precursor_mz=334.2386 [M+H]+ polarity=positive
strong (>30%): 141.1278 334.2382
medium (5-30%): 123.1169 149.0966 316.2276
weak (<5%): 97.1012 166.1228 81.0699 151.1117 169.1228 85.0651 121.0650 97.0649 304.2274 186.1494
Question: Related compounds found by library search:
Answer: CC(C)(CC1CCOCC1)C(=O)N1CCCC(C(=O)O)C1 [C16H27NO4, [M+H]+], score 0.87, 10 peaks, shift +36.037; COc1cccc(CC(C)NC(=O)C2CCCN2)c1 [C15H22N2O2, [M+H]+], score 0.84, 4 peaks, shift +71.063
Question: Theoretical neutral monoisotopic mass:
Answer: 333.2304
Question: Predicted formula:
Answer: C20H31NO3
Question: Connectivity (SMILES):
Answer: C(=O)(NC(C)Cc1cccc(OC)c1)C(C)(C)CC1CCOCC1
Question: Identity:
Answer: N-[1-(3-methoxyphenyl)propan-2-yl]-2,2-dimethyl-3-(oxan-4-yl)propanamide
Question: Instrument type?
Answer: Bruker timsTOF Pro 2
Question: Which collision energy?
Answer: 20 eV
Question: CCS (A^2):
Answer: 177.8
